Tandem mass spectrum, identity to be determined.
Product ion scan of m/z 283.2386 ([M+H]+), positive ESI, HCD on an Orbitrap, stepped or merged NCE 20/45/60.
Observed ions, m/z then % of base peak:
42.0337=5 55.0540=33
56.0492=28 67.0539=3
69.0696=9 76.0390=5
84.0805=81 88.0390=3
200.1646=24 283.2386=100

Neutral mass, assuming [M+H]+: 283.2386 - 1.0073 = 282.2313 Da.
The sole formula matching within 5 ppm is C16H30N2O2, at +2.1 ppm with RDBE 3.
Top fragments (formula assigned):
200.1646 C11H22NO2+, loss of C5H9N
84.0805 C5H10N+, loss of C11H21NO2; tetrahydropyridinium (piperidine type)
69.0696 C5H9+, loss of C11H22N2O2
67.0539 C5H7+, loss of C11H24N2O2
56.0492 C3H6N+, loss of C13H25NO2
55.0540 C4H7+, loss of C12H24N2O2
42.0337 C2H4N+, loss of C14H27NO2
Assign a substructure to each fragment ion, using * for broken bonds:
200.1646 *OCC(=O)N1CC(C)(C)CCC1(C)C
84.0805 *C1CCNCC1
We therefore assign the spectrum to CC1(C)CCC(C)(C)N(C(=O)COC2CCNCC2)C1, a compound of formula C16H30N2O2.
